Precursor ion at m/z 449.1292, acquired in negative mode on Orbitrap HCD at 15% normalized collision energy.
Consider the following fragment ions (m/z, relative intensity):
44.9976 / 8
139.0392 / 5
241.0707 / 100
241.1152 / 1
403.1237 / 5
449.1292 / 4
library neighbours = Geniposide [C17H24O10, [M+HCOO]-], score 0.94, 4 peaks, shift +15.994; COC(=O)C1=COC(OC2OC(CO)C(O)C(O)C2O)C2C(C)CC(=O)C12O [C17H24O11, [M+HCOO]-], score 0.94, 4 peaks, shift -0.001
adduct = [M+HCOO]-
candidate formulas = C12H18F2N10O2S (+1.7 ppm), C17H24O11 (-2.1 ppm), C13H29ClN4O4S2 (-2.2 ppm), C11H20ClF3N8O3 (+2.7 ppm), C20H27Cl2FO3 (-2.8 ppm); 84 CHNOPSFCl formulas within 5 ppm
formula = C17H24O11
fragments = 403.1237 C17H23O11-; 241.0707 C11H13O6-; 139.0392 C7H7O3-; 44.9976 CHO2-
class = Lipids and lipid-like molecules > Prenol lipids > Terpene glycosides
smiles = COC(=O)C1=COC(OC2OC(CO)C(O)C(O)C2O)C2C(CO)=CC(O)C12
name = Feretoside
reported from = Gardenia jasminoides, Mussaenda pubescens, Rothmannia macrophylla and 8 more
